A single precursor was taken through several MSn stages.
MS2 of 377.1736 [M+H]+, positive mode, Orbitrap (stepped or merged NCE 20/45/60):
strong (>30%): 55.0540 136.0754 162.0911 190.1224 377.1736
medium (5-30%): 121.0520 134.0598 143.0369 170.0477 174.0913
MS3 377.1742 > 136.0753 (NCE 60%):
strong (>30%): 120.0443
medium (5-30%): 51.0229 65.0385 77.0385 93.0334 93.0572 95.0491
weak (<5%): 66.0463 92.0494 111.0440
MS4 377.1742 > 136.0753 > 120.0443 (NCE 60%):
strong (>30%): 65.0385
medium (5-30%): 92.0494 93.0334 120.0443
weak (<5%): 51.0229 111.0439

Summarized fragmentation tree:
C19H26ClN4O2+ -(C11H16ClN3O)-> C8H10NO+ -(CH4)-> C7H6NO+
Question: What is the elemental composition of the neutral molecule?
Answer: C19H25ClN4O2
Question: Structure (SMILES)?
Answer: COc1ccccc1N1CCC(NC(=O)Cn2nc(C)c(Cl)c2C)CC1
